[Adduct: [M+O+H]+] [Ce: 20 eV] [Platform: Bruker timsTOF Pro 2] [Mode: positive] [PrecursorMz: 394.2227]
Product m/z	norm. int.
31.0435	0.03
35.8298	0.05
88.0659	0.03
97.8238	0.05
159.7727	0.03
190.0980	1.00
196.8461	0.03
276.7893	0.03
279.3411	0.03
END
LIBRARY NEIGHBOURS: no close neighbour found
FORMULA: C22H27N5O
SMILES: Cc1ccc2c(CCNC(=O)C3CCN(c4cnccn4)CC3)cn(C)c2c1
